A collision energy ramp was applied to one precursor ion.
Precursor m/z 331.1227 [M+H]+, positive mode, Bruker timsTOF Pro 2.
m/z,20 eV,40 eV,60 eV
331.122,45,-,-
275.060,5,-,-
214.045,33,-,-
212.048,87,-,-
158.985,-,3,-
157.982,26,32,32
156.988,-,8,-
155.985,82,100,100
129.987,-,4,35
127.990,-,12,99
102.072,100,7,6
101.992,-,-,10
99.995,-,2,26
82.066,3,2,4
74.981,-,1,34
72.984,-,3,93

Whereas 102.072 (C5H9FN+) is the most intense fragment under gentle conditions, 155.985 (C6H3ClNO2+) prevails under harsh ones.
- Major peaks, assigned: 212.048 C10H11ClNO2+; 155.985 C6H3ClNO2+; 127.990 C5H3ClNO+; 102.072 C5H9FN+; 99.995 C4H3ClN+
- Molecular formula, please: C15H20ClFN2O3
- Which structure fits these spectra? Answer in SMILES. CC(C)COc1ncc(C(=O)N2CC(F)CC2CO)cc1Cl
